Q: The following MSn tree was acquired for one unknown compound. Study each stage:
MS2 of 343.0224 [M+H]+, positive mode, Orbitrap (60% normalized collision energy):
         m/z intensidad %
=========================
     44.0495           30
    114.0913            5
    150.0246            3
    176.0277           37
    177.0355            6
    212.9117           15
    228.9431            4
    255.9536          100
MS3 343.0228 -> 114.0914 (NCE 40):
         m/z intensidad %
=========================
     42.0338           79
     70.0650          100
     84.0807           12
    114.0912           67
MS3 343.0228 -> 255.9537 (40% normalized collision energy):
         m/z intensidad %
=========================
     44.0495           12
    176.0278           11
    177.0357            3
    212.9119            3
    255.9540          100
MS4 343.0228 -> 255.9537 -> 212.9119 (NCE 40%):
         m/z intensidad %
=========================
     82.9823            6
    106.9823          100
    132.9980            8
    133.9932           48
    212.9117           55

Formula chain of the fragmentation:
C12H16BrN4OS+ -(C6H4BrN3S)-> C6H12NO+
C12H16BrN4OS+ -(C4H9NO)-> C8H7BrN3S+ -(C2H5N)-> C6H2BrN2S+
Q: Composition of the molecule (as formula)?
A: C12H15BrN4OS
Q: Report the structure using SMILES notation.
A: Brc1cc2ncnc(NCCN3CCOCC3)c2s1
